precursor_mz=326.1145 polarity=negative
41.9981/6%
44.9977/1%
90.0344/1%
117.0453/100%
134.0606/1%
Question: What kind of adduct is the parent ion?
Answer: [M+HCOO]-
Question: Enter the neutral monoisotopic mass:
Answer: 281.1164
Question: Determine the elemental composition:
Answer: C16H15N3O2
Question: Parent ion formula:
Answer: C17H16N3O4-
Question: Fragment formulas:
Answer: 117.0453 C7H5N2-; 41.9981 CNO-
Question: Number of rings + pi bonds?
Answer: 11
Question: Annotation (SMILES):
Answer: N#Cc1ccc(NC(=O)NCC(O)c2ccccc2)cc1
Question: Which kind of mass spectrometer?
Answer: Orbitrap ID-X
Question: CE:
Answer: NCE 60
